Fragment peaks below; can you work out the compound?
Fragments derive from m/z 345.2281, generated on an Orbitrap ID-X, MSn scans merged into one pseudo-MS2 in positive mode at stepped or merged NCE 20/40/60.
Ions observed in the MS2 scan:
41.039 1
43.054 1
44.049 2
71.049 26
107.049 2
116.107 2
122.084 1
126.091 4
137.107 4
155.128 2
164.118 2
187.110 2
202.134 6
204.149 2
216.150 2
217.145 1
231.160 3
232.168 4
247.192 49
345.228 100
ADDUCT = [M+H]+
FORMULA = C19H28N4O2
SMILES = CC(C)(C)c1ccc(N2CC3CN(C(=O)C4CCCO4)CC3C2)nn1
